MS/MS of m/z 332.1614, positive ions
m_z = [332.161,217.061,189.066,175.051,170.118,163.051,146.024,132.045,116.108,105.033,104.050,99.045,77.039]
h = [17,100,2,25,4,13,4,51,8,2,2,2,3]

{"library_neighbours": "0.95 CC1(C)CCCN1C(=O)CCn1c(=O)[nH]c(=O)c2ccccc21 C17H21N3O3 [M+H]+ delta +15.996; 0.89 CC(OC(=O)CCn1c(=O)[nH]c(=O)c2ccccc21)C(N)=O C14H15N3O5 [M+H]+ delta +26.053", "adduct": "[M+H]+", "candidate_formulas": "C17H21N3O4 (+2.8 ppm), C17H21F4NO (-5.4 ppm), C12H27F2N3OS2 (-6.8 ppm), C14H25N3O4S (-7.4 ppm); 44 CHNOPSFCl formulas within 10 ppm", "formula": "C17H21N3O4", "groups": "amide; benzene ring; morpholine; pyrimidine", "smiles": "CCC1CN(C(=O)CCn2c(=O)[nH]c(=O)c3ccccc32)CCO1", "instrument": "Bruker timsTOF Pro 2", "collision_energy": "20/40/60 eV combined", "ccs": "179.1"}
